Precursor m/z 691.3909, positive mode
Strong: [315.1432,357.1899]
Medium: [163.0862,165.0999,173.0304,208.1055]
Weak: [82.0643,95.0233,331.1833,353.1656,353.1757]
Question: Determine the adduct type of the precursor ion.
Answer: [2M+Na]+
Question: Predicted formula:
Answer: C17H26N4O3
Question: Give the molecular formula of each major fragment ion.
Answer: 357.1899 C17H26N4NaO3+; 315.1432 C14H20N4NaO3+; 208.1055 C8H15N3NaO2+; 165.0999 C7H14N2NaO+; 163.0862 C9H11N2O+
Question: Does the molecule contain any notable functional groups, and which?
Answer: amide, urea, pyridine
Question: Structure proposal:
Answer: CC(=O)N1CCCN(C(=O)NCc2cccnc2OC(C)C)CC1
Question: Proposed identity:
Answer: 4-acetyl-N-{[2-(propan-2-yloxy)pyridin-3-yl]methyl}-1,4-diazepane-1-carboxamide
Question: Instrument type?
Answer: Bruker timsTOF Pro 2
Question: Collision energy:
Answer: 60 eV
Question: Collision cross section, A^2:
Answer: 255.4
